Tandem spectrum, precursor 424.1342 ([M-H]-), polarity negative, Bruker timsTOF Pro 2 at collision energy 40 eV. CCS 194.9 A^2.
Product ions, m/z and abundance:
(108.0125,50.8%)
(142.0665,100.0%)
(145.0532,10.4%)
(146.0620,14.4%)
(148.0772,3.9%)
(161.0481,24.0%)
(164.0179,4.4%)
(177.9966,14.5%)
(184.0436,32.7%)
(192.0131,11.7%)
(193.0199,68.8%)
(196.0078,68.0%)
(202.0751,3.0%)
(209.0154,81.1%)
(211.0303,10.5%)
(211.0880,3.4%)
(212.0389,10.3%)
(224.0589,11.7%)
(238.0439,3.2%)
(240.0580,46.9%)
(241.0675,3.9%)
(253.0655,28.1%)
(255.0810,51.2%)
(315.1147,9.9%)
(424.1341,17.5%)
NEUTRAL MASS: 425.1409
PRECURSOR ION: C22H22N3O4S-
FRAGMENTS: 255.0810 C11H15N2O3S-; 196.0078 C8H6NO3S-; 193.0199 C9H7NO2S-; 142.0665 C10H8N-; 108.0125 C2H6NO2S-
FORMULA: C22H23N3O4S
RDBE: 13
GROUPS: amide, sulfonamide, benzene ring
SMILES: CN(CC(=O)Nc1cccc2ccccc12)C(=O)c1cccc(S(=O)(=O)N(C)C)c1
